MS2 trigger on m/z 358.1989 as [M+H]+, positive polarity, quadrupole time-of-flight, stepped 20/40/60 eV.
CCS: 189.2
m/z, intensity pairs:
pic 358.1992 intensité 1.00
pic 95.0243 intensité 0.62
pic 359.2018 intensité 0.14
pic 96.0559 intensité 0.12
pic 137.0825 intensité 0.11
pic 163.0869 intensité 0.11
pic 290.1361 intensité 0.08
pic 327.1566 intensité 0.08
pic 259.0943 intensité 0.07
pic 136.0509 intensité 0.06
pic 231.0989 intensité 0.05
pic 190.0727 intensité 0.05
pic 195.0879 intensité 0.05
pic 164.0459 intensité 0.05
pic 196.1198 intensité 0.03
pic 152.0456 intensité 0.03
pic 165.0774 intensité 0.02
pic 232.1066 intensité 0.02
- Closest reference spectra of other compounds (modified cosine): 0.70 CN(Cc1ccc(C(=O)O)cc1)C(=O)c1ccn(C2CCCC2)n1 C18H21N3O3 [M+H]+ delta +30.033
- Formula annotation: C17H23N7O2
- Assign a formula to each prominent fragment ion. 137.0825 C6H9N4+, 96.0559 C4H6N3+, 95.0243 C4H3N2O+
- State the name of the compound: 7-(1-cyclopentyl-1H-pyrazole-5-carbonyl)-N,3-dimethyl-5H,6H,7H,8H-[1,2,4]triazolo[4,3-a]pyrazine-6-carboxamide
- Any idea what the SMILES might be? CNC(=O)C1Cn2c(C)nnc2CN1C(=O)c1ccnn1C1CCCC1
